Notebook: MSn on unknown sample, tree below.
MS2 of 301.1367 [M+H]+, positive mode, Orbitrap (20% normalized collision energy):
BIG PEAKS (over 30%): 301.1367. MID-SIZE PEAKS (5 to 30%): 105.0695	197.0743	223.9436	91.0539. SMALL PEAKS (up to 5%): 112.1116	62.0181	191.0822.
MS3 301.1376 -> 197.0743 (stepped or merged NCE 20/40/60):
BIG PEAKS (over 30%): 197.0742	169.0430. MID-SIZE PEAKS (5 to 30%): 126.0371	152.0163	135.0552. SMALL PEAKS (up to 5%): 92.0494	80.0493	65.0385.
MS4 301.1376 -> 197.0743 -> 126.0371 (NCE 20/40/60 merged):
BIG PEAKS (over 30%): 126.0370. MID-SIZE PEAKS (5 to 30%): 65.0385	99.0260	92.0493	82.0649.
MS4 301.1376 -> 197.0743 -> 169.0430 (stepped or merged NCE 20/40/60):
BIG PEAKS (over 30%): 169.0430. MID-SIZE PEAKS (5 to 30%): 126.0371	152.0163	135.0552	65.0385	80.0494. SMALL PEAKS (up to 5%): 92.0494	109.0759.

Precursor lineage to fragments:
C17H21N2OS+ -(C8H8)-> C9H13N2OS+ -(C2H4)-> C7H9N2OS+
So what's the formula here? C17H20N2OS
Molecular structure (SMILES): CCSc1nc(=O)n(CCc2ccccc2)c2c1CCC2
Any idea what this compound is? 4-(ethylsulfanyl)-1-(2-phenylethyl)-1,5,6,7-tetrahydro-2H-cyclopenta[d]pyrimidin-2-one
